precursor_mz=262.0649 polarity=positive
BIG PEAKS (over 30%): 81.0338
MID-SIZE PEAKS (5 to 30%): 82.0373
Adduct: [M+H]+
Formula: C12H11N3O2S
Fragments: 81.0338 C5H5O+
Rdbe: 9
Smiles: Cc1ccsc1-c1nnc(NCc2ccco2)o1
Instrument: Bruker timsTOF Pro 2
Collision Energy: 40 eV
Ccs: 157.4
